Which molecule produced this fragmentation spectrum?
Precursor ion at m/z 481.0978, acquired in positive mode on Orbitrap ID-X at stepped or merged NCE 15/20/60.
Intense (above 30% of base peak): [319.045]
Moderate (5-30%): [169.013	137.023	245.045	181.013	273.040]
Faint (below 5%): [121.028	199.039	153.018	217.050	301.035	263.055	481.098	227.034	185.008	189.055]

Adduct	[M+H]+
Formula	C21H20O13
Class	Flavonoids / Flavonoid glycosides
Np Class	Shikimates and Phenylpropanoids; Flavonoids; Flavonols
Smiles	O=c1c(O)c(-c2ccc(O)c(O)c2)oc2cc(OC3OC(CO)C(O)C(O)C3O)c(O)c(O)c12
Name	Quercetagitrin
Main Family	Asteraceae
